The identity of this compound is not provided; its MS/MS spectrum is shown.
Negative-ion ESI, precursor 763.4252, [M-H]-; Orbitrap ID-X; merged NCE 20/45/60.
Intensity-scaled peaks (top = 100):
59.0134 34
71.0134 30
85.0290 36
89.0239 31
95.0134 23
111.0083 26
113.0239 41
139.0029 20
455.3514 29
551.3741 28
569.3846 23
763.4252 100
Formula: C41H64O13
Smiles: CC1(C)CCC2(C(=O)O)CCC3(C)C(=CCC4C5(C)CCC(OC6OC(C(=O)O)C(O)C(OC7OCC(O)C(O)C7O)C6O)C(C)(C)C5CCC43C)C2C1
Name: Momordin Ic
